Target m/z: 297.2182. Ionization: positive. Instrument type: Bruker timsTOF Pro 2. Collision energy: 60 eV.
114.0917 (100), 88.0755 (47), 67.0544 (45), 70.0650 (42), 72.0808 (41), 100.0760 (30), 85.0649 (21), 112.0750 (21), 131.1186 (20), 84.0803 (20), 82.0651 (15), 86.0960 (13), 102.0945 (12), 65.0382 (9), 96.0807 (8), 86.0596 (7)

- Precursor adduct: [M+H]+
- Give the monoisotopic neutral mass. 296.2100
- Possible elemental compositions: C16H28N2O3 (+3.1 ppm), C14H30F2N2S (+3.9 ppm), C11H26F2N6O (-9.1 ppm); 11 CHNOPSFCl formulas within 10 ppm
- Which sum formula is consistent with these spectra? C16H28N2O3
- Which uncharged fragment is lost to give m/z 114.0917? C10H17NO2
- List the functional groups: amide, tertiary amine, morpholine
- SMILES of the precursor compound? CN1CCOC(CN(CC2CC2)C(=O)C2CCCOC2)C1
